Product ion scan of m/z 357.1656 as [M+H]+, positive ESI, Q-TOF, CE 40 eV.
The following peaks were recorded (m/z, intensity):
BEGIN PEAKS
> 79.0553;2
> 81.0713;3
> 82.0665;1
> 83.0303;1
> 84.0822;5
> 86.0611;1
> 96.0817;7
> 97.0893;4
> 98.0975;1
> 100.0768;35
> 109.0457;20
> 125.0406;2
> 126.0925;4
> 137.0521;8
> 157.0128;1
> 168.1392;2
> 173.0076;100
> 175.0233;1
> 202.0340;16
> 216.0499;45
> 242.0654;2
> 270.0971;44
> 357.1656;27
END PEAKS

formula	C17H25FN2O3S
smiles	Cc1cccc(F)c1S(=O)(=O)N1CCCCC1CN1CCOCC1
